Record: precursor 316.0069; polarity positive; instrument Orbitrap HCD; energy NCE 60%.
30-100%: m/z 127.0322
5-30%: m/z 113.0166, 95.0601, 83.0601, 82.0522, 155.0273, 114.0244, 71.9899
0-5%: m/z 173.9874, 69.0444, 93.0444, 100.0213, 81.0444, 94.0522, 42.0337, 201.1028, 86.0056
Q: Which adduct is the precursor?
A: [M+H]+
Q: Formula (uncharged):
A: C12H11Cl2N3OS
Q: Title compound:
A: N-(2,5-dichlorophenyl)-2-[(1-methyl-1H-imidazol-2-yl)sulfanyl]acetamide
Q: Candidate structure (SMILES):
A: Cn1ccnc1SCC(=O)Nc1cc(Cl)ccc1Cl
